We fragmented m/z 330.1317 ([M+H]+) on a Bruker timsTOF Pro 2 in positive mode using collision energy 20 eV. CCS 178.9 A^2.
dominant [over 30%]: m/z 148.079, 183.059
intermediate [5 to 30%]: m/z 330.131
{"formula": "C14H23N3O2S2", "groups": "urea, thiazole", "smiles": "C1N(C(=O)Nc2ncc(CC(C)C)s2)CCS(=O)C1(C)C"}
